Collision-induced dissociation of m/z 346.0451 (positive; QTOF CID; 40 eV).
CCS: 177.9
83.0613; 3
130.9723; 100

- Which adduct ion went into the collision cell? [M+H]+
- Exact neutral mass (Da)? 345.0372
- Best-fit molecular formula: C13H16ClN3O2S2
- double_bond_equivalents: 7
- Report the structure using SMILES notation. Cn1cc(C2CS(=O)(=O)CCN2Cc2ccc(Cl)s2)cn1
